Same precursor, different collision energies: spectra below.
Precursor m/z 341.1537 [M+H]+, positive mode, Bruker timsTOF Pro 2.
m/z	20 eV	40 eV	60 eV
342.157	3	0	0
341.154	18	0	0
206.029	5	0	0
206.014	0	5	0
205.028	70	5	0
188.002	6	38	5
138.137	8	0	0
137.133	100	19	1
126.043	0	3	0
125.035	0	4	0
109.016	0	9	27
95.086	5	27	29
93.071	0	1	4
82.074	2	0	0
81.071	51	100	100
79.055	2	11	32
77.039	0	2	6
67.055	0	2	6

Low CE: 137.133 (C10H17+) most intense. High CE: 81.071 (C6H9+) most intense.
Question: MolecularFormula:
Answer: C16H24N2O4S
Question: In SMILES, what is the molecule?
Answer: CC1(C)C2CCC1(C)C(NC(=O)c1coc(CS(C)(=O)=O)n1)C2
Question: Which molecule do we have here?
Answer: 2-(methanesulfonylmethyl)-N-{1,7,7-trimethylbicyclo[2.2.1]heptan-2-yl}-1,3-oxazole-4-carboxamide
